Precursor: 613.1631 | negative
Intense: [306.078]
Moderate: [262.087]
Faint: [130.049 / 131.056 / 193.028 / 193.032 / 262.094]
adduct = [2M-H]-
neutral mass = 307.0856
formula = C15H14FNO5
precursor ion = C30H27F2N2O10-
fragments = 306.078 C15H13FNO5-
rdbe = 9
smiles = c1c(F)ccc2c(CC(=O)N3CCOCC3C(=O)O)coc12
instrument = Bruker timsTOF Pro 2
collision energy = 20 eV
ccs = 233.0
